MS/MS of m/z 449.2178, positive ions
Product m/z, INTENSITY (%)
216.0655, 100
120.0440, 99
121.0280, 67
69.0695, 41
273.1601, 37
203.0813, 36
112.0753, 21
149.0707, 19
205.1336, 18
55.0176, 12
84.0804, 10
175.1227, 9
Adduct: [M+H]+
Neutral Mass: 448.2111
Formula: C25H28N4O4
Rdbe: 14
Smiles: COc1ccccc1-c1noc(CCCC(=O)Nc2ccc(C(=O)N3CCCCC3)cc2)n1
Instrument: Orbitrap ID-X
Collision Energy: NCE 60%
